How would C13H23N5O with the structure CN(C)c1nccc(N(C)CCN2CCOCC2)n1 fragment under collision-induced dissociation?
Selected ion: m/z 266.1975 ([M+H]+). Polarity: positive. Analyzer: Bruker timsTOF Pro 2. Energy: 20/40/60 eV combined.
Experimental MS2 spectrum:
{84.0812 (2) <C5H10N+> | 95.0608 (2) <C5H7N2+> | 108.0563 (3) <C5H6N3+> | 114.0917 (34) <C6H12NO+> | 122.0720 (8) <C6H8N3+> | 136.0873 (4) <C7H10N3+> | 138.1031 (5) <C7H12N3+> | 151.0982 (8) <C7H11N4+> | 163.0985 (3) <C8H11N4+> | 167.1297 (2) <C8H15N4+> | 179.1296 (44) <C9H15N4+> | 266.1982 (100) <C13H24N5O+>}
CCS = 162.0
